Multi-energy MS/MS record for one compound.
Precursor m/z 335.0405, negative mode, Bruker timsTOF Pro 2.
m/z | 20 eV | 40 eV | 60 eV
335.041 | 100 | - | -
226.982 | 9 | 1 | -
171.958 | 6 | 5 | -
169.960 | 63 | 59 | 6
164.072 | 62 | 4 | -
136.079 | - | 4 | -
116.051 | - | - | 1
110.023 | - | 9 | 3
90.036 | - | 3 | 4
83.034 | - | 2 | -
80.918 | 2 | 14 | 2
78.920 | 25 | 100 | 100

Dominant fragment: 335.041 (C15H16BrN2O2-) at low energy, 78.920 (Br-) at high energy.
1. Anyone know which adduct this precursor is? [M-H]-
2. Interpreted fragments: 169.960 C6H5BrN-, 164.072 C9H10NO2-, 78.920 Br-
3. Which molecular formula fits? C15H17BrN2O2
4. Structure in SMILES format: O=C(CNC(=O)C1CC=CCC1)Nc1ccccc1Br
